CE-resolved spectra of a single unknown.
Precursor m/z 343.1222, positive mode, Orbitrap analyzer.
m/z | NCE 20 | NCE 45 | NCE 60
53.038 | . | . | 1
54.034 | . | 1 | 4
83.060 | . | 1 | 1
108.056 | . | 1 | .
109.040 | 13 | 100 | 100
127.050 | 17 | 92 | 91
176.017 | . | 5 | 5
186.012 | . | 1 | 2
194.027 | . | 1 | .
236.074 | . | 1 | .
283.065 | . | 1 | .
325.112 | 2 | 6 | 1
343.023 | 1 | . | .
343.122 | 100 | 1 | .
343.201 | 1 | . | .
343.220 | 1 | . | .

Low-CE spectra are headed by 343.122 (C17H19N4O2S+); high-CE spectra are headed by 109.040 (C5H5N2O+).
Ion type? [M+H]+
What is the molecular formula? C17H18N4O2S
Propose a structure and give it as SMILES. CCCOc1ccc(-c2csc(NC(=O)c3ccn(C)n3)n2)cc1
